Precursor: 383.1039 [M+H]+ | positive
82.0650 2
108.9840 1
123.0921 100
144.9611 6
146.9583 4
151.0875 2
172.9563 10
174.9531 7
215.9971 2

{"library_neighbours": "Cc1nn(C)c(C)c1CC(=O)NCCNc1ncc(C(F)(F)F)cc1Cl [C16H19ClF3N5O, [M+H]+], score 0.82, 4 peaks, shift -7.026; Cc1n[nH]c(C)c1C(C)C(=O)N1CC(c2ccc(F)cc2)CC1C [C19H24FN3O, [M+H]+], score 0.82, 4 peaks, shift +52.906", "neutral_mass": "382.0963", "candidate_formulas": "C17H20Cl2N4O2 (+0.8 ppm), C14H19N6O3PS (-2.8 ppm), C10H16ClF5N6O2 (+6.0 ppm), C12H22ClF3N2O4S (+6.6 ppm); 173 CHNOPSFCl formulas within 10 ppm", "formula": "C17H20Cl2N4O2", "precursor_ion": "C17H21Cl2N4O2+", "fragments": "172.9563 C7H3Cl2O+; 144.9611 C6H3Cl2+; 123.0921 C7H11N2+", "smiles": "n1c(C)c(CC(=O)NCCNC(=O)c2ccc(Cl)c(Cl)c2)c(C)n1C", "instrument": "Bruker timsTOF Pro 2", "collision_energy": "60 eV", "ccs": "174.3"}
